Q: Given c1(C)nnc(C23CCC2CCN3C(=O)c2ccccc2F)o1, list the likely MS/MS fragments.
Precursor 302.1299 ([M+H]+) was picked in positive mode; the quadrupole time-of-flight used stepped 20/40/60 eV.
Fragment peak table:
[95.0300, 28] [123.0254, 100] [151.0876, 5] [162.1037, 5] [163.0886, 11] [218.0986, 6] [260.1203, 14] [302.1303, 29]
CCS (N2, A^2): 165.5
